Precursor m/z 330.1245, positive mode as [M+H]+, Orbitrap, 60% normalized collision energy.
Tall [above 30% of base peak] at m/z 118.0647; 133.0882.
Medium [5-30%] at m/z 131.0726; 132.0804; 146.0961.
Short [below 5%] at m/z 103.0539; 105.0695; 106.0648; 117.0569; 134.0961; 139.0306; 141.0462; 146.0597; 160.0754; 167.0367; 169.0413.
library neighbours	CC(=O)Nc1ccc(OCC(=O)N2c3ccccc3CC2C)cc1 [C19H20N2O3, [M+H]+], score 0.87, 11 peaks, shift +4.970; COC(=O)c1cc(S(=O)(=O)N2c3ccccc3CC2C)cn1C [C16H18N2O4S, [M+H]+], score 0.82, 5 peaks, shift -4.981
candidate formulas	C9H20FN5O5S (+0.9 ppm), C8H18F2N7O3P (-1.4 ppm), C20H15N3O2 (+2.4 ppm), C12H25ClFN3S2 (+3.0 ppm), C19H20ClNO2 (-3.1 ppm); 29 CHNOPSFCl formulas within 5 ppm
formula	C19H20ClNO2
fragments	169.0413 C9H10ClO+; 146.0961 C10H12N+; 139.0306 C8H8Cl+; 133.0882 C9H11N+; 132.0804 C9H10N+; 131.0726 C9H9N+; 118.0647 C8H8N+; 105.0695 C8H9+
groups	amide, benzene ring, aryl chloride
smiles	c12ccccc1N(C(=O)COc1cc(C)c(Cl)c(C)c1)C(C)C2
